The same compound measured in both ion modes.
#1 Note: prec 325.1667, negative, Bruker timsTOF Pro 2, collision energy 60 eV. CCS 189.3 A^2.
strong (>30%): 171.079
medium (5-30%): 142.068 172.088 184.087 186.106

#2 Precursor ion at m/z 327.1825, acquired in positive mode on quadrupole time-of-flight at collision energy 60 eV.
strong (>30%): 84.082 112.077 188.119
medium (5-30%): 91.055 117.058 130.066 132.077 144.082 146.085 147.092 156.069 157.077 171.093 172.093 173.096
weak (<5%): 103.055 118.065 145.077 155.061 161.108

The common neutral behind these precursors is 326.1740 from 325.1667 as [M-H]-, 326.1752 from 327.1825 as [M+H]+.
1. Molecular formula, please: C18H22N4O2
2. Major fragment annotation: from the [M-H]- precursor, 186.106 C11H12N3-; 184.087 C11H10N3-; 172.088 C10H10N3-; 142.068 C10H8N-
3. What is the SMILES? Cc1ccccc1-c1cc(NC(=O)CN2CCCCC2=O)n(C)n1
4. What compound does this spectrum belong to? N-[1-methyl-3-(2-methylphenyl)-1H-pyrazol-5-yl]-2-(2-oxopiperidin-1-yl)acetamide
